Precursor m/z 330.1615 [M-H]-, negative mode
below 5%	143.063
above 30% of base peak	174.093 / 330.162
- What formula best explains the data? C21H21N3O
- Fragment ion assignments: 174.093 C11H12NO-
- Note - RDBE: 13
- Annotated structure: C1C(C(=O)NCc2ncc(-c3ccccc3)[nH]2)C1c1ccccc1C
- MS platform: Bruker timsTOF Pro 2
- Energy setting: 20 eV
- CCS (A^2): 190.9
